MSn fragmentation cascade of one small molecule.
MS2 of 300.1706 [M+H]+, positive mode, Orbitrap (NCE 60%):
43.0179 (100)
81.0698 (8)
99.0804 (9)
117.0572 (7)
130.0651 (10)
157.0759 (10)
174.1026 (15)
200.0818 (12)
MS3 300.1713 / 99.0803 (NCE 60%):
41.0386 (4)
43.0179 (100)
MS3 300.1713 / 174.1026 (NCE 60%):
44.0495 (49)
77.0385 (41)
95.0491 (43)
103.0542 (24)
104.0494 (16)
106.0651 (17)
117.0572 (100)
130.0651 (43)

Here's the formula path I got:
C17H22N3O2+, minus C11H11N3O gives C6H11O+
C17H22N3O2+, minus C7H10O2 gives C10H12N3+
{"formula": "C17H21N3O2", "smiles": "Cc1cn(-c2ccccc2)nc1NC(=O)C1OC(C)CC1C"}
